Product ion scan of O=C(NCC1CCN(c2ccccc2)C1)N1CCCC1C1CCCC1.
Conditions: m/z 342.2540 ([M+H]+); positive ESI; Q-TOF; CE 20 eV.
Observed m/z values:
mz_values = [140.144, 166.124, 203.119, 342.255]
intensity_values = [42, 7, 100, 20]
ion = ["C9H18N+", "C10H16NO+", "C12H15N2O+", "C21H32N3O+"]
CCS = 184.4
